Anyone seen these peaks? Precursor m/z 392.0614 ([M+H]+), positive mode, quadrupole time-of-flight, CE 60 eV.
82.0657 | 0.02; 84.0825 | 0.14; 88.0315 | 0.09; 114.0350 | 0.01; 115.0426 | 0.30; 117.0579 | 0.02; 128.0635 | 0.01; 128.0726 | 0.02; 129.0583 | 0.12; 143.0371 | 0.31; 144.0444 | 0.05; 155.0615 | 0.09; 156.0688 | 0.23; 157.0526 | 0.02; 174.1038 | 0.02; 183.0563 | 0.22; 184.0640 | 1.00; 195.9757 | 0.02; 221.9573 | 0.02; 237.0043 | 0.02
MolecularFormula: C17H18BrN3O3
Peak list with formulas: 184.0640 C11H8N2O+, 183.0563 C11H7N2O+, 156.0688 C10H8N2+
Proposed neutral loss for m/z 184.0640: C6H11BrNO2
Top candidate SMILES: Cc1cc(C(=O)N2CCC(C)(C(=O)O)C2)nn1-c1ccc(Br)cc1
